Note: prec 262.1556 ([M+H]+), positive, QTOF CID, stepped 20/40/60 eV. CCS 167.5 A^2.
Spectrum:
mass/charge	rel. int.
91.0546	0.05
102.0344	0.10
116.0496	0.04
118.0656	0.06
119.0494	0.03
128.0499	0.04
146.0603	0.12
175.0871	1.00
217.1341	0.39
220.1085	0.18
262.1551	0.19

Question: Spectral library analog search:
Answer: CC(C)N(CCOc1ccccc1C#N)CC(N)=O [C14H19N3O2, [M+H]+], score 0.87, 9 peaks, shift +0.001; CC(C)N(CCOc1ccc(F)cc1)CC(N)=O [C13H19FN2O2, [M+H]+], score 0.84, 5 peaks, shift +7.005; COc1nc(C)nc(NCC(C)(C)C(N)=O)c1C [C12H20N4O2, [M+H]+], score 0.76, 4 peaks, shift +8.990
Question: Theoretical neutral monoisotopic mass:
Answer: 261.1477
Question: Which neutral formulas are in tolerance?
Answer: C14H19N3O2 (+2.3 ppm), C12H24NO3P (-4.0 ppm), C7H16FN9O (+8.2 ppm); 8 CHNOPSFCl formulas within 10 ppm
Question: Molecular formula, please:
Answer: C14H19N3O2
Question: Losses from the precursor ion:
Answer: C3H6 (propene) to 220.1085; CH3NO (formamide (or NH3 + CO)) to 217.1341
Question: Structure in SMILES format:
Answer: CC(C)N(CCOc1ccc(C#N)cc1)CC(N)=O
